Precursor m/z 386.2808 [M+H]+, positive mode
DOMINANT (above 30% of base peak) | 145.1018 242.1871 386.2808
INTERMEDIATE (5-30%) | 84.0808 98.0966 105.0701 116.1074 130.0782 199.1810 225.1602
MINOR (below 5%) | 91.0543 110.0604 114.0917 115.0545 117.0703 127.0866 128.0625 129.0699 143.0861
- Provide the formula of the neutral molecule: C23H35N3O2
- Which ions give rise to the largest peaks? 242.1871 C12H24N3O2+; 225.1602 C12H21N2O2+; 199.1810 C11H23N2O+; 145.1018 C11H13+; 116.1074 C6H14NO+; 105.0701 C8H9+; 98.0966 C6H12N+; 84.0808 C5H10N+
- Ring/double-bond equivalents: 8
- Elucidated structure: Cc1ccc2c(c1)C(NC(=O)N1CCC(OCCN3CCCC3)CC1)CCC2
- MS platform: Bruker timsTOF Pro 2
- Energy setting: stepped 20/40/60 eV
- CCS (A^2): 189.4
